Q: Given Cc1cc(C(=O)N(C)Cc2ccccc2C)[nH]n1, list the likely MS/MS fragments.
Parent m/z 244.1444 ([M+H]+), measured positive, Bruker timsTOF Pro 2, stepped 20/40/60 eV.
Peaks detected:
m/z & Intensity (%) & annotation \\
77.039 & 20 & C6H5+ \\
79.055 & 12 & C6H7+ \\
103.055 & 11 & C8H7+ \\
105.070 & 100 & C8H9+ \\
